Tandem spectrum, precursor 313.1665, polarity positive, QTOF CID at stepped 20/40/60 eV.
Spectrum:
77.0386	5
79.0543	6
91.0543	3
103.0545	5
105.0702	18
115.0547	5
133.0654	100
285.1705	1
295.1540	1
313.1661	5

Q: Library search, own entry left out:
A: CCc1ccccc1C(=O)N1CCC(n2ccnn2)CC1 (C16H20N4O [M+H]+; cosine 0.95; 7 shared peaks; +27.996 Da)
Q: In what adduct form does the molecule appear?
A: [M+H]+
Q: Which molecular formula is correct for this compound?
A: C17H20N4O2
Q: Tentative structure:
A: O=C(C1OCCc2ccccc21)N1CCCCC1c1nc[nH]n1
